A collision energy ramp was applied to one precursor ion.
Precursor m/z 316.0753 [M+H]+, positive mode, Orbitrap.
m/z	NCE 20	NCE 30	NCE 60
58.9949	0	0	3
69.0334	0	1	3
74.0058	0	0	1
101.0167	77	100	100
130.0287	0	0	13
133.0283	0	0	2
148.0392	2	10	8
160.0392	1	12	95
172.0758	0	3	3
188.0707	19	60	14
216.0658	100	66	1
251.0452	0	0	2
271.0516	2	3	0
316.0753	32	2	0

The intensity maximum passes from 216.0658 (C12H10NO3+) at low energy to 101.0167 (C3H5N2S+) at high energy.
Q: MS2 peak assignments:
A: 216.0658 C12H10NO3+; 188.0707 C11H10NO2+; 160.0392 C9H6NO2+; 130.0287 C8H4NO+; 101.0167 C3H5N2S+
Q: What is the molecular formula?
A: C15H13N3O3S
Q: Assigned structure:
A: O=C(CCCN1C(=O)c2ccccc2C1=O)Nc1nccs1
